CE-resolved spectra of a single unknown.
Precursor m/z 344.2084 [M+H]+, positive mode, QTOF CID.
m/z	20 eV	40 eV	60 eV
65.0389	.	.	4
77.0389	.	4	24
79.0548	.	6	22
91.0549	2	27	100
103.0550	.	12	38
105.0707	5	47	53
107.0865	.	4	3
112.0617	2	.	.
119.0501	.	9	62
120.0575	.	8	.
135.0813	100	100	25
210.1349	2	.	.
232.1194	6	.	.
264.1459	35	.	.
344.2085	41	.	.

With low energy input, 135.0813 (C9H11O+) is the prominent product ion; with high energy input, 91.0549 (C7H7+) is.
FORMULA	C18H25N5O2
SMILES	COCc1ccc(Cn2nnnc2N2CCOC3(CCCC3)C2)cc1
